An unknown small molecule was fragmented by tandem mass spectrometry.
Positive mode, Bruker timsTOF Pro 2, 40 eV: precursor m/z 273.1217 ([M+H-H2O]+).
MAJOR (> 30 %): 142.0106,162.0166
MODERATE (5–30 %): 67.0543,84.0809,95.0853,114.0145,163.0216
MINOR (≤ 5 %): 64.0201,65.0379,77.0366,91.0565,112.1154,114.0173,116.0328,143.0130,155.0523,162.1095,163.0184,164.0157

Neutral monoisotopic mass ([M+H-H2O]+): 273.1217 + 17.0033 = 290.1250 Da
Of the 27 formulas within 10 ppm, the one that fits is C13H17F3N2O2 (+2.7 ppm, RDBE 5).
Working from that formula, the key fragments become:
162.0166 C6H3F3NO+, loss of C7H13N
142.0106 C6H2F2NO+, loss of C7H14FN
95.0853 C7H11+, loss of C6H5F3N2O
84.0809 C5H10N+, loss of C8H6F3NO
67.0543 C5H7+, loss of C8H9F3N2O
Our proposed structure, FC(F)(F)c1ccc(C(=O)NCC2(CCO)CCC2)[nH]1, matches the formula C13H17F3N2O2.
